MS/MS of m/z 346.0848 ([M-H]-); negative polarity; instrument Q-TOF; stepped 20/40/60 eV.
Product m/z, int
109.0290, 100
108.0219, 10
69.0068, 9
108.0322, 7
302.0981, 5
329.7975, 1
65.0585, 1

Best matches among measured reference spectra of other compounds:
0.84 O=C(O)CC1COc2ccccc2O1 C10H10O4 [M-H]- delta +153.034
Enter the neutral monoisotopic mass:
347.0924
State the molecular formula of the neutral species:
C18H18ClNO4
Which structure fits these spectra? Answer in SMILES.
CN(CC1COc2ccccc2O1)C(C(=O)O)c1cccc(Cl)c1
Name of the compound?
2-(3-chlorophenyl)-2-{[(2,3-dihydro-1,4-benzodioxin-2-yl)methyl](methyl)amino}acetic acid
